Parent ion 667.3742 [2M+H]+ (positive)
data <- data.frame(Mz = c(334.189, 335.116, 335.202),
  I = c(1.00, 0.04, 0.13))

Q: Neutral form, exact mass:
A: 333.1841
Q: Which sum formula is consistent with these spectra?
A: C21H23N3O
Q: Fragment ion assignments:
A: 334.189 C21H24N3O+
Q: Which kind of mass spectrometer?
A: Bruker timsTOF Pro 2
Q: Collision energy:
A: 20 eV
